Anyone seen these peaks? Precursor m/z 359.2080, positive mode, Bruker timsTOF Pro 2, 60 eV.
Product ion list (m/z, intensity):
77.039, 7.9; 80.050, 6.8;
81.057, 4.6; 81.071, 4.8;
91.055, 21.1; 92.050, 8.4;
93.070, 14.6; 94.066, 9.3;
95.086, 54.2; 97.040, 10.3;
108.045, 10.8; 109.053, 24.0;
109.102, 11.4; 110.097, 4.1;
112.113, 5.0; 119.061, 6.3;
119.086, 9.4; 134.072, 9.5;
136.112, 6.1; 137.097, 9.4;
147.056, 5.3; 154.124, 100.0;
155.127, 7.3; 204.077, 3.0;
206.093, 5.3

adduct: [M+H]+
formula: C19H26N4O3
smiles: Cc1nc(COc2ccc(NC(=O)CC3(CN)CCCCC3)cc2)no1
